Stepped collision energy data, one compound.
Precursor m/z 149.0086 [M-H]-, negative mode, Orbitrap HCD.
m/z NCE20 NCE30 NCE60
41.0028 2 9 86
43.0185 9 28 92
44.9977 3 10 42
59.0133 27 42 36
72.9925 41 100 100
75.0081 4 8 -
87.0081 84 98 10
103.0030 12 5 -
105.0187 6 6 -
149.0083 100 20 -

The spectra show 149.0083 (C4H5O6-) as the strongest signal at low energy, with 72.9925 (C2HO3-) taking its place at high energy.
Which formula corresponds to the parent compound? C4H6O6
State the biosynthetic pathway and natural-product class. Fatty acids; Fatty Acids and Conjugates
SMILES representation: O=C(O)C(O)C(O)C(=O)O
Common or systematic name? Tartaric acid
